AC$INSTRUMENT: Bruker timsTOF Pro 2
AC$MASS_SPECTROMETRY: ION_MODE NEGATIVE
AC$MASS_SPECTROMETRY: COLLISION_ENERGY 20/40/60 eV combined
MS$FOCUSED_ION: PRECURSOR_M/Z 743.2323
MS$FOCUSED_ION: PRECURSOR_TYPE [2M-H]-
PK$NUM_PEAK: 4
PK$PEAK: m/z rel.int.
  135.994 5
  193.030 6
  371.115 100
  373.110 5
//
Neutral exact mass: 372.1214. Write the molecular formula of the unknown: C16H17ClN8O.
